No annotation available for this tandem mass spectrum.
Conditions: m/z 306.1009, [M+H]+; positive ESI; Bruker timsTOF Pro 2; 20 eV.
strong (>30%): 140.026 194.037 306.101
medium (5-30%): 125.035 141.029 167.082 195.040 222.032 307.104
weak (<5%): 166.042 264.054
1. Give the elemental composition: C15H16ClN3O2
2. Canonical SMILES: CC(C)c1noc(C2CC(=O)N(c3ccccc3Cl)C2)n1
